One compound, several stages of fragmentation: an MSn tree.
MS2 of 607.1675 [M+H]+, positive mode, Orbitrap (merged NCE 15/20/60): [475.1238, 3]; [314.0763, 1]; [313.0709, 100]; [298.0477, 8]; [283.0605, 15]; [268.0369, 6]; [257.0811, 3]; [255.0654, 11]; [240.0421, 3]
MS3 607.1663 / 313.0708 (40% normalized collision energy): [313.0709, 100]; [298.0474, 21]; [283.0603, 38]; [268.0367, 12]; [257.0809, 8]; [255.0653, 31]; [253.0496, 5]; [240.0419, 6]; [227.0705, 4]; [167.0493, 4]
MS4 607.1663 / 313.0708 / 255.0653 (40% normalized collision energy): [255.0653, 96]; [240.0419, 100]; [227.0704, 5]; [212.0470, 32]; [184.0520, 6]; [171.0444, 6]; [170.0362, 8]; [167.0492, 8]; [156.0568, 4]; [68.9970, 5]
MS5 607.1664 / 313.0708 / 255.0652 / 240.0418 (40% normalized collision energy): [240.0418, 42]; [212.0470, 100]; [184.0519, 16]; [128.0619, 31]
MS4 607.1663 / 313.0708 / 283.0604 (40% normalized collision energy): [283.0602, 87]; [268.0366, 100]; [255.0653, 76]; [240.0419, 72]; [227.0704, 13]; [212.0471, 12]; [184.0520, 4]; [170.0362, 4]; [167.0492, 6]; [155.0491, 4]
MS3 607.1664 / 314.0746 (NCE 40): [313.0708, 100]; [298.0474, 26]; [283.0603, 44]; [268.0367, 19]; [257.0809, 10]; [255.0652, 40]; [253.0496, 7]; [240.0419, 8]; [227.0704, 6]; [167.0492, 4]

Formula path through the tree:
C28H31O15+, minus C11H18O9 gives C17H13O6+, minus C2H2O2 gives C15H11O4+, minus CH3 gives C14H8O4+
C28H31O15+, minus C11H18O9 gives C17H13O6+, minus CH2O gives C16H11O5+
- What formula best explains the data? C28H30O15
- Elucidated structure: COc1cc2c(=O)c(-c3ccc4c(c3)OCO4)coc2cc1OC1OC(COC2OCC(O)(CO)C2O)C(O)C(O)C1O
